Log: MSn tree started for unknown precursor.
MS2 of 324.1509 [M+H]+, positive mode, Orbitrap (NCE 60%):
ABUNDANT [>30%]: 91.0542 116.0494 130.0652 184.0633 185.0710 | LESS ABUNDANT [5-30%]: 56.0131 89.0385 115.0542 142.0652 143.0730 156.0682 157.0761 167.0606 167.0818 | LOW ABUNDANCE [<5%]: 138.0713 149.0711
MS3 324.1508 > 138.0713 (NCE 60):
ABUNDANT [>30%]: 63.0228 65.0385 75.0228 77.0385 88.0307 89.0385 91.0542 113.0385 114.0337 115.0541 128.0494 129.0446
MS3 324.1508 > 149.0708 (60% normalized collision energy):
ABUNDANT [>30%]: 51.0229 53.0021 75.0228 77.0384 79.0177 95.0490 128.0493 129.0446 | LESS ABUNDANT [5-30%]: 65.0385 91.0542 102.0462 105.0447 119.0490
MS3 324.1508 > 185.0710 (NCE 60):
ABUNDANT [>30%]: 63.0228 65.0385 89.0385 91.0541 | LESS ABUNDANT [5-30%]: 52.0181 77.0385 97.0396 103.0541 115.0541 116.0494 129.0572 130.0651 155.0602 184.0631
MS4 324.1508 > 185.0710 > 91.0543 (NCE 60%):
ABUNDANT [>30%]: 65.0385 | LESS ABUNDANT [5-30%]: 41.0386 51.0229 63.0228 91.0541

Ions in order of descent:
C19H19FN3O+ -(C11H10N2O)-> C8H9FN+
C19H19FN3O+ -(C8H10FN)-> C11H9N2O+ -(C4H2N2O)-> C7H7+
formula	C19H18FN3O
smiles	Fc1ccccc1CCNCc1cccc(Oc2ncccn2)c1
name	2-(2-fluorophenyl)-N-[3-(pyrimidin-2-yloxy)benzyl]ethanamine
